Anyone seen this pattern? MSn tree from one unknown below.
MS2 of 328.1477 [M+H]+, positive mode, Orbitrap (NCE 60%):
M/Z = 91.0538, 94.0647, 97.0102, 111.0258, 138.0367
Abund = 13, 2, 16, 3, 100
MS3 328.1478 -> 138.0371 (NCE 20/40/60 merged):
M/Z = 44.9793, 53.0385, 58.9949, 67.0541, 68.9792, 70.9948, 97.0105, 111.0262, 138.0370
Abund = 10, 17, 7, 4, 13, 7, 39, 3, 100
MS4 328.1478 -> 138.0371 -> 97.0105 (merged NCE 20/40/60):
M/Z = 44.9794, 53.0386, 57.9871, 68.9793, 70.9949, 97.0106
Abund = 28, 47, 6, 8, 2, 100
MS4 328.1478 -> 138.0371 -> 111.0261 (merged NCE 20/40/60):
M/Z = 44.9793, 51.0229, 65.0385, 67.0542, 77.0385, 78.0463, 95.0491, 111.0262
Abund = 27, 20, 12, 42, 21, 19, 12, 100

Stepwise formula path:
C18H22N3OS+ -(C11H14N2O)-> C7H8NS+ -(C2H3N)-> C5H5S+
C18H22N3OS+ -(C11H14N2O)-> C7H8NS+ -(CHN)-> C6H7S+
Q: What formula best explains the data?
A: C18H21N3OS
Q: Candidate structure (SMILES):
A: O=C1CN(Cc2nc3c(s2)CCC3)CCN1Cc1ccccc1
